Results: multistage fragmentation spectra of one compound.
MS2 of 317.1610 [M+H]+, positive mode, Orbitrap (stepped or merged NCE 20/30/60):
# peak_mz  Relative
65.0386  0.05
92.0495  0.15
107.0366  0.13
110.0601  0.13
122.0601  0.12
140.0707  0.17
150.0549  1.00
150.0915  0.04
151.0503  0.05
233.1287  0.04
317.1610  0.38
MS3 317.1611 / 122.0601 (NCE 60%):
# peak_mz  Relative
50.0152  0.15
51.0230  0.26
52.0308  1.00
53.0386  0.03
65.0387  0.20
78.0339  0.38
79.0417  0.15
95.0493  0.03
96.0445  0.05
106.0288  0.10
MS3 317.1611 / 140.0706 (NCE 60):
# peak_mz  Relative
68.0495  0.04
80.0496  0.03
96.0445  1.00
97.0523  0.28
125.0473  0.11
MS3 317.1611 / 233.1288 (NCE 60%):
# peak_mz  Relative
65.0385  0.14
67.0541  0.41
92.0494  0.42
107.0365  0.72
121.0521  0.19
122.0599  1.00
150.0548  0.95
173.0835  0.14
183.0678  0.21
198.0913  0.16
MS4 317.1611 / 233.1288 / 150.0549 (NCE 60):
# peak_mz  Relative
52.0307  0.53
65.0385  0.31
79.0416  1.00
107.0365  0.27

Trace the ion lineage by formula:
C16H21N4O3+, minus C9H13N3O2 gives C7H8NO+
C16H21N4O3+, minus C3H4N2O gives C13H17N2O2+, minus C5H9N gives C8H8NO2+
Question: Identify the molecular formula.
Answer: C16H20N4O3
Question: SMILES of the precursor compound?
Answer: COc1cncc(C(=O)NC2CCCC2Oc2cn[nH]c2)c1C
